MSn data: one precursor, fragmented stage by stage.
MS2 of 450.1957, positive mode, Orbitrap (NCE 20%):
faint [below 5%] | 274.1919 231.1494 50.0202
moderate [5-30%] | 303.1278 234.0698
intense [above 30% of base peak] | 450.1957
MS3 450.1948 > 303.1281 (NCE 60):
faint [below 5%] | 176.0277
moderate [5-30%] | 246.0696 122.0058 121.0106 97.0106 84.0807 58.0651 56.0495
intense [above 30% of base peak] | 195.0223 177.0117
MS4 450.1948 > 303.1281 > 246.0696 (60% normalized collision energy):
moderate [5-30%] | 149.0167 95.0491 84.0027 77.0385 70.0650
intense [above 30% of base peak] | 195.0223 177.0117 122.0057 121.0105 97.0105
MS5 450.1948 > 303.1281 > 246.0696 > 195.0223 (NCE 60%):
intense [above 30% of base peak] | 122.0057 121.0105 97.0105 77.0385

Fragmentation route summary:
C24H28N5O2S+ -(C9H9NO)-> C15H19N4OS+ -(C3H7N)-> C12H12N3OS+
1. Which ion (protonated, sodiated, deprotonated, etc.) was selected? [M+H]+
2. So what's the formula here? C24H27N5O2S
3. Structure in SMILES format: O=C(c1cc(-c2cccs2)[nH]n1)N1CCCN(C2CCN(Cc3ccccc3)C2=O)CC1
4. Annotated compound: 1-BENZYL-3-{4-[3-(THIOPHEN-2-YL)-1H-PYRAZOLE-5-CARBONYL]-1,4-DIAZEPAN-1-YL}PYRROLIDIN-2-ONE
